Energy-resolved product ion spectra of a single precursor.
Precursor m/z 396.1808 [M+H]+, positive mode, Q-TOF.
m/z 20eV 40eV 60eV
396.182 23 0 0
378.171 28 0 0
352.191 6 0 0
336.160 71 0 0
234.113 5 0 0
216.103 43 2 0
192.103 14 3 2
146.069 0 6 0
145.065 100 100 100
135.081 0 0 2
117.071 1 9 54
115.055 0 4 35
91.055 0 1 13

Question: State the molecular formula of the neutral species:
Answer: C23H25NO5
Question: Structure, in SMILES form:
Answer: COc1cc2c(cc1OC)C(CC(=O)O)N(C(=O)c1ccc3c(c1)CCC3)CC2
